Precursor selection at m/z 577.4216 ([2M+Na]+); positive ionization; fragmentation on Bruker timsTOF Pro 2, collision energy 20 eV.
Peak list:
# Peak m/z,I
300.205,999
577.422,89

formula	C16H27N3O
rdbe	5
